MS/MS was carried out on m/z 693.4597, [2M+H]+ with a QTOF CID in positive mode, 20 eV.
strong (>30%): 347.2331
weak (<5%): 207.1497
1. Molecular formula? C20H30N2O3
2. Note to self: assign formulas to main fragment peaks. 347.2331 C20H31N2O3+
3. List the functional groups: amide; benzene ring
4. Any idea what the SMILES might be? C1CCC(CCC(=O)Nc2ccc(C(=O)NC(C)CC)cc2C)OC1
